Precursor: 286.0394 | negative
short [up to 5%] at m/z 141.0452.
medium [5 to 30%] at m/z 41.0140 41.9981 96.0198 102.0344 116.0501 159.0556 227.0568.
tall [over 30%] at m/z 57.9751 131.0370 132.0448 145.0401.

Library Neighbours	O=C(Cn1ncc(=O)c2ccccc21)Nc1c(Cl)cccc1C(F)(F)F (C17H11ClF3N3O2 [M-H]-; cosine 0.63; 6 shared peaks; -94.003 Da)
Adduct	[M-H]-
Neutral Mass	287.0477
Candidate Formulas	C8H14FNO7S (-2.9 ppm), C12H9N5O2S (-3.6 ppm), C12H15ClNO3P (-3.9 ppm); 21 CHNOPSFCl formulas within 5 ppm
Formula	C12H9N5O2S
Diagnostic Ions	41.9981 = cyanate
Groups	amide; benzene ring
Smiles	O=C(Cn1ncc2ccccc2c1=O)Nc1nncs1
Instrument	Orbitrap ID-X
Collision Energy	NCE 60
